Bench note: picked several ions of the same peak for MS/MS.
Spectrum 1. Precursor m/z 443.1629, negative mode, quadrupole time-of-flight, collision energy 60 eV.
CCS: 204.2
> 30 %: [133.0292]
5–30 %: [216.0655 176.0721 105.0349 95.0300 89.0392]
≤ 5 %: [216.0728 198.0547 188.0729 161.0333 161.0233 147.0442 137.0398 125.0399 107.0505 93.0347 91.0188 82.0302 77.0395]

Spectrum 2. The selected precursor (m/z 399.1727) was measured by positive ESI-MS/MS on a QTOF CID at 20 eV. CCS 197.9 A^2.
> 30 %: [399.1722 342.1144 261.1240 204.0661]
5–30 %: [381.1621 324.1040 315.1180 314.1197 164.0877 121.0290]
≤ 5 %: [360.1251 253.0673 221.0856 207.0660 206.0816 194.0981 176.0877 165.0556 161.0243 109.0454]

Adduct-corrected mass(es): 398.1647 from 443.1629 as [M+HCOO]-, 398.1654 from 399.1727 as [M+H]+.
Formula: C22H23FN2O4
Fragments: from the [M+HCOO]- precursor, 216.0655 C12H10NO3-, 176.0721 C10H10NO2-, 133.0292 C8H5O2-, 105.0349 C7H5O-, 95.0300 C6H4F-
Smiles: O=C(NC1CC1)c1cccc(OCC(=O)N2CCOC(c3ccc(F)cc3)C2)c1
